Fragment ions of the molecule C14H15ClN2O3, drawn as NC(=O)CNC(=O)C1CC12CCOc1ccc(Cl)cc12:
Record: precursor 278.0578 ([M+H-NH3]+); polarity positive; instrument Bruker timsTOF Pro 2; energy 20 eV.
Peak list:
Mass, Relative intensity
185.0612, 11
193.0423, 18
203.0256, 3
221.0377, 100
